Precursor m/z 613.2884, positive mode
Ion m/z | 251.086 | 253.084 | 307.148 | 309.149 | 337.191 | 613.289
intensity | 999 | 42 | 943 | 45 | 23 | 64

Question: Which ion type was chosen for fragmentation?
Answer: [2M+H]+
Question: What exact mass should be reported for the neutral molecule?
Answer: 306.1402
Question: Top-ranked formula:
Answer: C16H22N2O2S
Question: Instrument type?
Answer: Bruker timsTOF Pro 2
Question: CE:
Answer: 20 eV
Question: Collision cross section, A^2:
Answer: 248.5
